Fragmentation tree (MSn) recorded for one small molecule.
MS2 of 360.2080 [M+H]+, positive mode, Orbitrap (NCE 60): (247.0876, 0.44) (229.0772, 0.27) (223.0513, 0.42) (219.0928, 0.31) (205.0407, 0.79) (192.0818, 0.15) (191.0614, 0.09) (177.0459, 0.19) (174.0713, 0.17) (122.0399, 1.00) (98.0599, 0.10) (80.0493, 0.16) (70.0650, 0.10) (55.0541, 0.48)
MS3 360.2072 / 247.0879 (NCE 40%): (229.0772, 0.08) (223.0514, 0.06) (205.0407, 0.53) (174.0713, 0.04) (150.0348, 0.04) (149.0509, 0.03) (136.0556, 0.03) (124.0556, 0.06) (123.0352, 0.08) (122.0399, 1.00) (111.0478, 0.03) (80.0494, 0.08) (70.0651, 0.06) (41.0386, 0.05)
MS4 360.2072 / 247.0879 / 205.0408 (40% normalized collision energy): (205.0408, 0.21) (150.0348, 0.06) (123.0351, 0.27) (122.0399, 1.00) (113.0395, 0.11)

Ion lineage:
C20H27FN3O2+, minus C7H15N gives C13H12FN2O2+, minus C3H6 gives C10H6FN2O2+
- Give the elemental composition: C20H26FN3O2
- Please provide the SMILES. CCCOc1cn(-c2ccc(F)cc2)nc1C(=O)NC1CCCCC1C
